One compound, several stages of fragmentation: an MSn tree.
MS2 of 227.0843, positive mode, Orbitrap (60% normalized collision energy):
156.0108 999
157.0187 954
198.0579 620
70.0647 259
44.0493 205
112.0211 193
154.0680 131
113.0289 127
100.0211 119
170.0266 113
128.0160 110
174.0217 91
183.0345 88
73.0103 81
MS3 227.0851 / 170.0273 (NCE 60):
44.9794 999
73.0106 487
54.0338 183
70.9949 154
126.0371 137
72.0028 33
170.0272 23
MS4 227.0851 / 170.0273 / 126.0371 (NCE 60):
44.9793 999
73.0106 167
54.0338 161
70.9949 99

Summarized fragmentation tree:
C10H15N2O2S+, minus C3H7N gives C7H8NO2S+, minus CO2 gives C6H8NS+
ADDUCT	[M+H]+
FORMULA	C10H14N2O2S
SMILES	Cc1nc(C2CCCNC2)sc1C(=O)O
